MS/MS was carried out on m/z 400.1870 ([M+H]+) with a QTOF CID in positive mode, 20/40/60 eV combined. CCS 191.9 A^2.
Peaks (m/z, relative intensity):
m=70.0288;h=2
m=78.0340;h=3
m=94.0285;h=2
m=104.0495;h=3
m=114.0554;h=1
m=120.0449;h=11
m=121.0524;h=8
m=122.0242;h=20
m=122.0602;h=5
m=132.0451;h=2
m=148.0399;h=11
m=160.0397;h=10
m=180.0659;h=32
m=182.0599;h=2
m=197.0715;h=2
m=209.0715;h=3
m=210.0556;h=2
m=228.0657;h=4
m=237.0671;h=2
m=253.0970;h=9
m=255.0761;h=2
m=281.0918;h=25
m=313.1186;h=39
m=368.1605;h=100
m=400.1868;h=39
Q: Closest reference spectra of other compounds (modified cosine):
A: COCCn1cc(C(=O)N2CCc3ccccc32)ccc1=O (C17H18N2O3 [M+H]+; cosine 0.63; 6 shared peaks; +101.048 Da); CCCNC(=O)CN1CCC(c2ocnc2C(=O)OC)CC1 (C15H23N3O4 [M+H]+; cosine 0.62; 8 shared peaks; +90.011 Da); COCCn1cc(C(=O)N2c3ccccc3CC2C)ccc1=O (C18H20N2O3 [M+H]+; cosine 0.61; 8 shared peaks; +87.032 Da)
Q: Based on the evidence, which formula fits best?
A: C21H25N3O5
Q: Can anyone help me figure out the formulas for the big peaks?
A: 368.1605 C20H22N3O4+; 313.1186 C17H17N2O4+; 281.0918 C16H13N2O3+; 180.0659 C9H10NO3+; 122.0242 C6H4NO2+
Q: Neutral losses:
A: CH4O (methanol) to 368.1605; C4H9NO (morpholine) to 313.1186
Q: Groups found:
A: amide, methoxy, benzene ring, pyridine, morpholine
Q: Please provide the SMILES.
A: COCCn1cc(C(=O)Nc2cccc(C(=O)N3CCOCC3)c2C)ccc1=O
